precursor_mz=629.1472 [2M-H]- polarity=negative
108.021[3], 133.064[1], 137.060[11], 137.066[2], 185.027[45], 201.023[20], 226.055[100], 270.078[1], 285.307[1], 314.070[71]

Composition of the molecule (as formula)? C13H17NO6S
Tentative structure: CCOc1ccc(S(=O)(=O)N2CCOCC2C(=O)O)cc1
Chemical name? 4-(4-ethoxybenzenesulfonyl)morpholine-3-carboxylic acid
Instrument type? Bruker timsTOF Pro 2
Collision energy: 40 eV
CCS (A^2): 228.3
